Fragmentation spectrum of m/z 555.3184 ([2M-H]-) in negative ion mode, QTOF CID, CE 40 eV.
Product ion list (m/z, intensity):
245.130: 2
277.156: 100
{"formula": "C15H22N2O3", "fragments": "277.156 C15H21N2O3-", "smiles": "COCCN(C(=O)c1cncc(O)c1)C1CCC(C)C1", "name": "5-hydroxy-N-(2-methoxyethyl)-N-(3-methylcyclopentyl)pyridine-3-carboxamide"}
